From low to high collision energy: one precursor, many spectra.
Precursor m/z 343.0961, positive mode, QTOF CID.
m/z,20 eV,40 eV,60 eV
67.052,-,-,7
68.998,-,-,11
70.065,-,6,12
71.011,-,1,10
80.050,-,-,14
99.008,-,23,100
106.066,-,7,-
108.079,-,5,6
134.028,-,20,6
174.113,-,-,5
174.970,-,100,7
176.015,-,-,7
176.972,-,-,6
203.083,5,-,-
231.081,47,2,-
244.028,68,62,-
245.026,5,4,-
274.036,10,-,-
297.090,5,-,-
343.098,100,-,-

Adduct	[M+H]+
Fragments	244.028 C9H10NO5S+, 231.081 C9H15N2O3S+, 174.970 C5H3O5S+, 134.028 C4H8NO2S+, 80.050 C5H6N+, 70.065 C4H8N+
Formula	C14H18N2O6S
Smiles	O=C(O)c1ccc(S(=O)(=O)N2CCCC2C(=O)N2CCCC2)o1
